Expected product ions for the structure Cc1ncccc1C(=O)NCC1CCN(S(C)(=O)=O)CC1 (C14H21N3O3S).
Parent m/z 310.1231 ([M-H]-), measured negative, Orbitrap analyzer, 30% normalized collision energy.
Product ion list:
mz 41.9981 y 25 assignment CNO-; mz 63.9620 y 3 assignment O2S-; mz 78.9854 y 21 assignment CH3O2S-; mz 92.0501 y 9 assignment C6H6N-; mz 93.9963 y 35 assignment CH4NO2S-; mz 135.0558 y 100 assignment C7H7N2O-; mz 174.0587 y 99 assignment C7H12NO2S-; mz 232.1448 y 53 assignment C13H18N3O-; mz 310.1221 y 29 assignment C14H20N3O3S-
